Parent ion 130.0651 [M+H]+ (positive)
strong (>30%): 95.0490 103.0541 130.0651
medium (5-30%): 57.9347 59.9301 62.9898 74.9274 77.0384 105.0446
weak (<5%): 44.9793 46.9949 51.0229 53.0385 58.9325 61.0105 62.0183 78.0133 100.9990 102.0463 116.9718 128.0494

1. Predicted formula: C9H7N
2. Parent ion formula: C9H8N+
3. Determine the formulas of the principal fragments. 77.0384 C6H5+
4. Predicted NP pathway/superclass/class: Alkaloids; Tyrosine alkaloids
5. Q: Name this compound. Isoquinoline
6. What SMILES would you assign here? c1cccc2cnccc12
7. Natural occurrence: Saccharina japonica, Lonicera japonica
8. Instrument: Orbitrap ID-X
9. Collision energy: NCE 60%
